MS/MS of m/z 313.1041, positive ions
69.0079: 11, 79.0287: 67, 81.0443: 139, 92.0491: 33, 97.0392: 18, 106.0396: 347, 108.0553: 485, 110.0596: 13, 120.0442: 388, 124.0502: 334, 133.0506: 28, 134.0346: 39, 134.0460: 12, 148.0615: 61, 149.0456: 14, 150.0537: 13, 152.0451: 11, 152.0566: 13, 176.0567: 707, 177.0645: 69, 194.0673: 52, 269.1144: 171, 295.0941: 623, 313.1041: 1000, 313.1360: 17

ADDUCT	[M+H]+
CANDIDATE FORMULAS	C14H12N6O3 (-0.8 ppm), C9H12F4N6O2 (+3.3 ppm), C8H18Cl2N8O (-4.0 ppm); 29 CHNOPSFCl formulas within 5 ppm
FORMULA	C14H12N6O3
SMILES	c12nc(CNc3ccc(C(=O)O)cc3)cnc1[nH]c(N)nc2=O
NAME	4-[(2-amino-4-hydroxypteridin-6-yl)methylamino]benzoic acid
INSTRUMENT	Orbitrap ID-X
COLLISION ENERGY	merged NCE 20/30/60
